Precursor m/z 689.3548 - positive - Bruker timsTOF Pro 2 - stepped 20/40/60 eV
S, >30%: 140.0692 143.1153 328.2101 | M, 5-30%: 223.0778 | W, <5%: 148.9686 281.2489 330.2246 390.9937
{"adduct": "[2M+H]+", "formula": "C19H24N2O4", "groups": "carboxylic acid; amide; lactam; benzene ring; piperidine", "smiles": "N1(C(=O)CN2CCCCC2=O)CCC(c2ccccc2C(=O)O)CC1"}
